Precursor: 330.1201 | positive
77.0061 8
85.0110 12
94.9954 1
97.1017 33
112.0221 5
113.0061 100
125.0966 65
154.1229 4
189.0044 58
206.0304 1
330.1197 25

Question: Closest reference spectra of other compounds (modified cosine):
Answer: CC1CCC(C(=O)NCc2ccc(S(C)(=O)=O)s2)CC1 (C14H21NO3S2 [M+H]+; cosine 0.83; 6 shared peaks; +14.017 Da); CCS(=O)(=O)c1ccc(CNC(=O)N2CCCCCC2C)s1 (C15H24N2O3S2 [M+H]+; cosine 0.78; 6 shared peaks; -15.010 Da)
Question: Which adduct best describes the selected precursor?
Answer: [M+H]+
Question: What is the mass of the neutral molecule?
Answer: 329.1119
Question: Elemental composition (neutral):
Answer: C15H23NO3S2
Question: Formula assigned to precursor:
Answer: C15H24NO3S2+
Question: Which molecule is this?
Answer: 2-cyclohexyl-N-{[5-(ethanesulfonyl)thiophen-2-yl]methyl}acetamide
Question: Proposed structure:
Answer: CCS(=O)(=O)c1ccc(CNC(=O)CC2CCCCC2)s1
Question: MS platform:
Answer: Bruker timsTOF Pro 2
Question: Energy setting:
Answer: stepped 20/40/60 eV
